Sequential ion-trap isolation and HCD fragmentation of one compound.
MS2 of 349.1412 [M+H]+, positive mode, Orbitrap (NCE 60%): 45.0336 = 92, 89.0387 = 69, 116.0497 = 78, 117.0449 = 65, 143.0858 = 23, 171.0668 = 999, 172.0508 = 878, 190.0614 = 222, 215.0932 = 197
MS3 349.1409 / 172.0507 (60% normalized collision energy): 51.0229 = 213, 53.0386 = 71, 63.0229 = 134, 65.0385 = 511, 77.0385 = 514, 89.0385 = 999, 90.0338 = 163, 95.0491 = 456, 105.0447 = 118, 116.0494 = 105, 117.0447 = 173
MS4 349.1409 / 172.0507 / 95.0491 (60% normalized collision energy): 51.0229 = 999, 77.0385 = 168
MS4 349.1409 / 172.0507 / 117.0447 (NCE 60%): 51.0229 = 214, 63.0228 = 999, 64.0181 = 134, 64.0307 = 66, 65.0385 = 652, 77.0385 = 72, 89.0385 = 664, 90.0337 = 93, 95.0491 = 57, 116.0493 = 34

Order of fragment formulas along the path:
C18H17N6O2+, minus C9H11N3O gives C9H6N3O+, minus C2HNO gives C7H5N2+
FORMULA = C18H16N6O2
SMILES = O=C(NCCn1cc(-c2ccco2)cn1)c1cnn(-c2ccccc2)n1
